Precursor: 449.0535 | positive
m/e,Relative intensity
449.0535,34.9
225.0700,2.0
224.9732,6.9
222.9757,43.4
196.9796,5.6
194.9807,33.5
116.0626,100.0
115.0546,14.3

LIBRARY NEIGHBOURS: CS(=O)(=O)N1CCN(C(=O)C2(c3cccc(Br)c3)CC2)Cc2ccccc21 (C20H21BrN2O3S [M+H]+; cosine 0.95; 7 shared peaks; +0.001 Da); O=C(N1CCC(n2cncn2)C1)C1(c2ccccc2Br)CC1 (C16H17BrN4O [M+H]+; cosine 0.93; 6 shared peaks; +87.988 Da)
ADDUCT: [M+H]+
FORMULA: C20H21BrN2O3S
GROUPS: amide; aniline nitrogen; sulfonamide; benzene ring; aryl bromide
SMILES: CS(=O)(=O)N1CCN(C(=O)C2(c3ccccc3Br)CC2)Cc2ccccc21
INSTRUMENT: Bruker timsTOF Pro 2
COLLISION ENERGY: 20/40/60 eV combined
CCS: 184.4
